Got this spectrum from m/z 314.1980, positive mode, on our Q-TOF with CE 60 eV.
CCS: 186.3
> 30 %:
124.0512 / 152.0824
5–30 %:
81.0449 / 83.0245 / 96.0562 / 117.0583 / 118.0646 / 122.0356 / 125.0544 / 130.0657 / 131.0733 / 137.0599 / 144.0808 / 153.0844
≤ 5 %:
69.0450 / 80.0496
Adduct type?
[M+H]+
Determine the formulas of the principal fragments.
152.0824 C7H10N3O+, 137.0599 C6H7N3O+, 130.0657 C9H8N+, 124.0512 C5H6N3O+, 96.0562 C4H6N3+
What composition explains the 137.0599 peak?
C6H7N3O+
Deduce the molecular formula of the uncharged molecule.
C17H23N5O
Count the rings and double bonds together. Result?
9
In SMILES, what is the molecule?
CCc1cc(NC(=O)N2CCC(c3ccncc3)CC2)n(C)n1
